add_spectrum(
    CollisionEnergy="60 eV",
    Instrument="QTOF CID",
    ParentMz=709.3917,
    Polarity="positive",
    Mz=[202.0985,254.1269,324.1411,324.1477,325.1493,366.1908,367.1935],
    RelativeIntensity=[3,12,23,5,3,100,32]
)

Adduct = [2M+Na]+
Formula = C18H25N5O2
Rdbe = 9
Groups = amide; pyrrolidine; imidazole
Smiles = Cc1nc(C(=O)N2CC3CCCC3(c3nc(C(C)C)no3)C2)c(C)[nH]1
